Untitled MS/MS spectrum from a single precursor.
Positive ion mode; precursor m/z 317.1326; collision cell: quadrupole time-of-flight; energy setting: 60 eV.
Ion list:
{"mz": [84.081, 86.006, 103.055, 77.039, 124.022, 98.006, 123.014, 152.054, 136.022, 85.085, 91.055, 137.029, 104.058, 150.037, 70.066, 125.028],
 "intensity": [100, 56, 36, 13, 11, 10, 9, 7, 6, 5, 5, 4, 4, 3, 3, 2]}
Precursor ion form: [M+H]+
Which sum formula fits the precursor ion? C17H21N2O2S+
Which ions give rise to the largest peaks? 124.022 C6H6NS+, 103.055 C8H7+, 86.006 C3H4NS+, 84.081 C5H10N+, 77.039 C6H5+
m/z 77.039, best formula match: C6H5+
Neutral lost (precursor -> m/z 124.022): C11H15NO2
Are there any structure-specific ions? 91.055 = benzyl/tropylium, 84.081 = tetrahydropyridinium (piperidine type), 77.039 = phenyl
So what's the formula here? C17H20N2O2S
Report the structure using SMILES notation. O=C(C(O)Cc1ccccc1)N1CCCCC1c1nccs1
